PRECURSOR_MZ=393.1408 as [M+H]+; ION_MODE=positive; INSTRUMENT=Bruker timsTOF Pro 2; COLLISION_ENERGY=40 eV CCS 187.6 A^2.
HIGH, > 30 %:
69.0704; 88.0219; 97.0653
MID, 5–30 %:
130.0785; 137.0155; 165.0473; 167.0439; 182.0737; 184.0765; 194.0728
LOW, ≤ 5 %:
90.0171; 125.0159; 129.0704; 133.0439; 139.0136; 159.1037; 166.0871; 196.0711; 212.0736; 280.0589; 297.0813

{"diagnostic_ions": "125.0159 = chlorobenzyl", "formula": "C20H25ClN2O2S", "smiles": "O=C(NCC1(c2ccc(Cl)cc2)CC1)C1CSCN1C(=O)C1CCCC1"}
